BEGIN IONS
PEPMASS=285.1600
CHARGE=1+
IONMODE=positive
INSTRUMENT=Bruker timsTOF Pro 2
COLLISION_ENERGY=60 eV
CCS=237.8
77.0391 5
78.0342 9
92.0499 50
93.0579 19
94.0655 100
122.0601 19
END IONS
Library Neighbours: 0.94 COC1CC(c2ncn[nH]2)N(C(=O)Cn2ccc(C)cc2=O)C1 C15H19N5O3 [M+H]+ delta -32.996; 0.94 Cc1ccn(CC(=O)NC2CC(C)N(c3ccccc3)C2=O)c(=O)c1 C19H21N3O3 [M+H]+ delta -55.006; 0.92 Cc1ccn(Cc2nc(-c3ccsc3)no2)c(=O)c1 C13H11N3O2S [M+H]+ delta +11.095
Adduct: [M+H]+
Neutral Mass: 284.1525
Candidate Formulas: C9H22ClFN6O (-0.1 ppm), C8H22FN6O2P (+0.5 ppm), C17H20N2O2 (+0.9 ppm), C14H21FN2O3 (-3.2 ppm); 24 CHNOPSFCl formulas within 10 ppm
Formula: C17H20N2O2
Precursor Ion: C17H21N2O2+
Diagnostic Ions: 77.0391 = phenyl
Rdbe: 9
Groups: amide; benzene ring; pyridine
Smiles: c1(C)ccc(OCC(=O)Nc2c(C)cc(C)cc2C)nc1
